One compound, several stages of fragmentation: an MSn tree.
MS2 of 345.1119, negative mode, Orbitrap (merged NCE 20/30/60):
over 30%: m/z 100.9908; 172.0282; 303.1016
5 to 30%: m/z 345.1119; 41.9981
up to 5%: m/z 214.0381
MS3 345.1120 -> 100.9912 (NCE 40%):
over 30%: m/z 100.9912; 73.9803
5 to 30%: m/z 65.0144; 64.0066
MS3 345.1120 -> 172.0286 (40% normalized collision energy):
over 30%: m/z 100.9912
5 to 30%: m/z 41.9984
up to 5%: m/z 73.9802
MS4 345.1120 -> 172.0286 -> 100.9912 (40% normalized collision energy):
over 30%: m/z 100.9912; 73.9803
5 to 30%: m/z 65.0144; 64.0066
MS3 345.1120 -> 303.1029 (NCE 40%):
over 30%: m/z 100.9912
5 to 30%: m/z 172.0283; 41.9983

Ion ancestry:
C17H18ClN4O2- -(C14H16N2O2)-> C3H2ClN2-
C17H18ClN4O2- -(C11H11NO)-> C6H7ClN3O- -(C3H5NO)-> C3H2ClN2-
C17H18ClN4O2- -(C2H2O)-> C15H16ClN4O-
1. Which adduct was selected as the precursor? [M-H]-
2. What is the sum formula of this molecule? C17H19ClN4O2
3. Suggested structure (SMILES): CC(=O)N1CCC(NC(=O)CCn2cc(Cl)cn2)c2ccccc21
